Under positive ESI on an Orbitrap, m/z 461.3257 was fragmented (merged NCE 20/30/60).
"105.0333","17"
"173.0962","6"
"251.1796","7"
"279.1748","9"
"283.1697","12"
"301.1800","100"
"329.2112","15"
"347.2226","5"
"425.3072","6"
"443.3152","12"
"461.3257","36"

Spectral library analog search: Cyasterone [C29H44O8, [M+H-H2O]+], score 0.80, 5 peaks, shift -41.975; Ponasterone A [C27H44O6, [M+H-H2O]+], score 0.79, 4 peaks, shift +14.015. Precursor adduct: [M+H-H2O]+. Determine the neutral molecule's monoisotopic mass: 478.3294. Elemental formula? C28H46O6. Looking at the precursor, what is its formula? C28H45O5+. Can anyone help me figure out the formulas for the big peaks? 443.3152 C28H43O4+, 329.2112 C21H29O3+, 301.1800 C19H25O3+, 283.1697 C19H23O2+, 105.0333 C7H5O+. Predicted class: Bile acids, alcohols and derivatives. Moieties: ketone; alcohol; steroid-type tetracycle. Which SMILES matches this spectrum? CC(C)C(C)CC(O)C(C)(O)C1CCC2(O)C3=CC(=O)C4CC(O)C(O)CC4(C)C3CCC12C. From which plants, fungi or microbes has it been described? Polyporus umbellatus.
